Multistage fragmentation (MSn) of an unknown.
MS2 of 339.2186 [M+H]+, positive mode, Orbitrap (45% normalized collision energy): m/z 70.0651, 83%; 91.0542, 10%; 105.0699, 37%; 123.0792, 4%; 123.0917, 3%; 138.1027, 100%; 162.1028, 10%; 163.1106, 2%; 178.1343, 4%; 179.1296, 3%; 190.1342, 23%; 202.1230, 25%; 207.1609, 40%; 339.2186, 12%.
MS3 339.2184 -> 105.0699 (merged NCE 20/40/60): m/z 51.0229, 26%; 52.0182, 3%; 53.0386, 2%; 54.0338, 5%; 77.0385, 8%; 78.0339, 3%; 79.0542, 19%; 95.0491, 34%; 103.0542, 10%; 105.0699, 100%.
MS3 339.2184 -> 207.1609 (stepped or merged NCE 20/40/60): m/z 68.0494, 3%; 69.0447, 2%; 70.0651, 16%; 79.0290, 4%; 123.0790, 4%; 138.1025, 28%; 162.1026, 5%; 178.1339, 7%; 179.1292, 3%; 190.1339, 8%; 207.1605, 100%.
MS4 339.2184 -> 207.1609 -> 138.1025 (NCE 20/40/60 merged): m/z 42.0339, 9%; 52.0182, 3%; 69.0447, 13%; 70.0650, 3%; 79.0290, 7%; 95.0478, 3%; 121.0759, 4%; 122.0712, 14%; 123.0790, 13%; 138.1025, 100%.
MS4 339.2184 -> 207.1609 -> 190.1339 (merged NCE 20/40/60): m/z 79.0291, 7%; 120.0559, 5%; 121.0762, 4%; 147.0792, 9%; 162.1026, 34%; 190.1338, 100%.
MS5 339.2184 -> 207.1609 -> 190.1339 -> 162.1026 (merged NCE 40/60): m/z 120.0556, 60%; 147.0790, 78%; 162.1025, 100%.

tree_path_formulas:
C20H27N4O+ -(C12H18N4O)-> C8H9+
C20H27N4O+ -(C9H8O)-> C11H19N4+ -(C4H7N)-> C7H12N3+
C20H27N4O+ -(C9H8O)-> C11H19N4+ -(H3N)-> C11H16N3+ -(C2H4)-> C9H12N3+
{"formula": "C20H26N4O", "smiles": "CC(C)c1nccc(NC2CCN(C(=O)CCc3ccccc3)C2)n1"}
